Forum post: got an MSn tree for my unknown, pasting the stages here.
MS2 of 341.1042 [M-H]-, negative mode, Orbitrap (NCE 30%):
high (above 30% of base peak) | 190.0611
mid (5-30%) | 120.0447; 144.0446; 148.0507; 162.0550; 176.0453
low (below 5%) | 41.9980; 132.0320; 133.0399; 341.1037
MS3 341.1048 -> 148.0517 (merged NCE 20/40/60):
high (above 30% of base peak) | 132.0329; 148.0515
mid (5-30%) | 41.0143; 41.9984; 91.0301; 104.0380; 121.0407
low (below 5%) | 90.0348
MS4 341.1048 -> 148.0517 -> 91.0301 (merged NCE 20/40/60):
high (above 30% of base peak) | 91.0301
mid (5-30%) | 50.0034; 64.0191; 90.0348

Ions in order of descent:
C17H14FN4O3- -(C10H8FNO2)-> C7H6N3O- -(C2H3NO)-> C5H3N2-
Formula	C17H15FN4O3
Name	N-(2-FLUORO-5-METHYLPHENYL)-2-[5-(5-METHYL-1,3,4-OXADIAZOL-2-YL)-2-OXO-1,2-DIHYDROPYRIDIN-1-YL]ACETAMIDE
Smiles	Cc1ccc(F)c(NC(=O)Cn2cc(-c3nnc(C)o3)ccc2=O)c1
